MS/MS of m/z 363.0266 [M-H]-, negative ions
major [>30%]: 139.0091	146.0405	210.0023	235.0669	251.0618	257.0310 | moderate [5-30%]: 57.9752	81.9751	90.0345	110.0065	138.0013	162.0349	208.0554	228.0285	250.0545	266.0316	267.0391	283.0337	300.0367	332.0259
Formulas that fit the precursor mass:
C10H16Cl2F2N4O2S (-0.1 ppm), C13H5N10O2P (+1.2 ppm), C10H9F5N2O7 (+2.4 ppm), C16H13FN2O3S2 (-3.5 ppm); 89 CHNOPSFCl formulas within 5 ppm
Formula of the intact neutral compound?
C16H13FN2O3S2
Annotated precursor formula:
C16H12FN2O3S2-
Give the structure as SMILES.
C[S+]([O-])c1cccc(NS(=O)(=O)c2ccc(F)c3ncccc23)c1
Instrument:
Orbitrap ID-X
Collision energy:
60% (normalized)
